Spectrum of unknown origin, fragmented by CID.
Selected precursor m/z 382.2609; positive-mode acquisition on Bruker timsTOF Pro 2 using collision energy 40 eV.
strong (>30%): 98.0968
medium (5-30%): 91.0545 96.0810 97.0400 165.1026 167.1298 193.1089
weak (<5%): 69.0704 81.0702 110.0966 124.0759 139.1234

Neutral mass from [M+H]+: 382.2609 - 1.0073 = 381.2536 Da.
Within 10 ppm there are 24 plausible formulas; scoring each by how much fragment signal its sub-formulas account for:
C19H32FN5O2 -1.0 ppm, 100%
C22H31N5O +2.0 ppm, 100%
C20H36N3O2P -2.3 ppm, 100%
C21H36ClN3O -2.8 ppm, 100%
C19H35N5OS -6.8 ppm, 100%
Equal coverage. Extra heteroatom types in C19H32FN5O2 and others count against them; C22H31N5O stands (+2.0 ppm, RDBE 10).
Interpretation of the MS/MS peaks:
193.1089 C9H13N4O+, loss of C13H19N
167.1298 C8H15N4+, loss of C14H17NO
165.1026 C9H13N2O+, loss of C13H19N3
98.0968 C6H12N+, loss of C16H20N4O
97.0400 C4H5N2O+, loss of C18H27N3
96.0810 C6H10N+, loss of C16H22N4O
91.0545 C7H7+, loss of C15H25N5O; benzyl/tropylium
Formula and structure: C22H31N5O; O=C(NCC1(Cc2ccccc2)CCCC1)N1CCC(Cn2ccnn2)CC1
